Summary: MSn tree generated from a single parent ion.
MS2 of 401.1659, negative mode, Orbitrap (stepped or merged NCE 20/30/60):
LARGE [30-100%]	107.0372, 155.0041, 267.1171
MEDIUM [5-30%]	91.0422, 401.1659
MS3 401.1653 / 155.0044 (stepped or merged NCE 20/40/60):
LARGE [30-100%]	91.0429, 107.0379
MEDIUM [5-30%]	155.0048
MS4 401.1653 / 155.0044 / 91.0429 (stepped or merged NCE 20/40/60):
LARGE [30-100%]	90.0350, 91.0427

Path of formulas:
C20H25N4O3S-, minus C14H20N3O gives C6H5NO2S-, minus O2S gives C6H5N-
Q: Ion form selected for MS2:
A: [M-H]-
Q: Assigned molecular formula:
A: C20H26N4O3S
Q: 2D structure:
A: CC1CC(C)CN(S(=O)(=O)c2ccc(NC(=O)NCc3cccnc3)cc2)C1
